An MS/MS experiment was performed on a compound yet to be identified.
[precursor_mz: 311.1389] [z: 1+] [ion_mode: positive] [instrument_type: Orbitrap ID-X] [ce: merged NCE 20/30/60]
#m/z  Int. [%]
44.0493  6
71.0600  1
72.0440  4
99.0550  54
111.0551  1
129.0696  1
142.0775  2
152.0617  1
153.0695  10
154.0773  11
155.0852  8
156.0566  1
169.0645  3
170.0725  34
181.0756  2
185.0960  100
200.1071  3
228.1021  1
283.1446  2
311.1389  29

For [M+H]+ the neutral molecule weighs 311.1389 - 1.0073 = 310.1316.
20 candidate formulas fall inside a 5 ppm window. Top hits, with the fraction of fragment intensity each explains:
C18H18N2O3 -0.4 ppm, 100%
C9H20FN6O3P -0.7 ppm, 100%
C8H16F2N8O3 +0.9 ppm, 100%
C10H22N4O5S +1.7 ppm, 99%
Candidate C18H18N2O3 preferred (-0.4 ppm, RDBE 11); candidates such as C8H16F2N8O3 achieve the same coverage only with more heteroatom kinds.
Annotated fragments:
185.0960 C13H13O+, loss of C5H6N2O2
170.0725 C12H10O+, loss of C6H9N2O2
155.0852 C12H11+, loss of C6H8N2O3
154.0773 C12H10+, loss of C6H9N2O3
153.0695 C12H9+, loss of C6H10N2O3
99.0550 C4H7N2O+, loss of C14H12O2
72.0440 C3H6NO+, loss of C15H13NO2
44.0493 C2H6N+, loss of C16H13NO3
Conclusion: 2-(6-methoxy-2-naphthyl)-N-(5-methyl-3-isoxazolyl)propanamide, C18H18N2O3, c1c(OC)ccc2cc(C(C)C(=O)Nc3cc(C)on3)ccc12.
